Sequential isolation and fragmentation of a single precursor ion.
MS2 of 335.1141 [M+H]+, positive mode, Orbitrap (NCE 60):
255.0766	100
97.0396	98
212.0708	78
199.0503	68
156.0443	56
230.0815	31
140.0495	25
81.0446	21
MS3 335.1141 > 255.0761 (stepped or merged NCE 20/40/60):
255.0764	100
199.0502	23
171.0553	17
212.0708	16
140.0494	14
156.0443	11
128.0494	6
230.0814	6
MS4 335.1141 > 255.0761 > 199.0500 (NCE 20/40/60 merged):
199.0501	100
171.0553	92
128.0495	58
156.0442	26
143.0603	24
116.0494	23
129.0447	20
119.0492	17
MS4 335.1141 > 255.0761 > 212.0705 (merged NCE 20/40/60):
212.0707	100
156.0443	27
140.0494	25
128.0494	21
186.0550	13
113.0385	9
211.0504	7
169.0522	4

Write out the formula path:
C18H15N4O3+ -(C4H4N2)-> C14H11N2O3+ -(C3H4O)-> C11H7N2O2+
C18H15N4O3+ -(C4H4N2)-> C14H11N2O3+ -(CHNO)-> C13H10NO2+
formula: C18H14N4O3
smiles: O=C(Nc1cccc(-c2ccc3c(c2)OCCO3)n1)c1cnccn1
